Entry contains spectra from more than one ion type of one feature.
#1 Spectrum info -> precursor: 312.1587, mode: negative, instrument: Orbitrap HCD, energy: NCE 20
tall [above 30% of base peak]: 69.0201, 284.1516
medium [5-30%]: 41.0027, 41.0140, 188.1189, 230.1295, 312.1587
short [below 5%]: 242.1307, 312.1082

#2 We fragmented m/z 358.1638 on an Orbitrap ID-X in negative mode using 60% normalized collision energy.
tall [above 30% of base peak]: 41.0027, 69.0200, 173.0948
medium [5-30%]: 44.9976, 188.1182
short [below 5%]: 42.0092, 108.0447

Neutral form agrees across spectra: 313.1660 from 312.1587 as [M-H]-, 313.1656 from 358.1638 as [M+HCOO]-.
Q: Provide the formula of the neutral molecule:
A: C15H19N7O
Q: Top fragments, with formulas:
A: from the [M-H]- precursor, 242.1307 C14H16N3O-; 230.1295 C13H16N3O-; 188.1189 C11H14N3-; 69.0201 CHN4-; 41.0027 C2HO-
Q: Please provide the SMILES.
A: CC(C)c1nc2cc(NC(=O)CCn3cnnn3)ccc2n1C
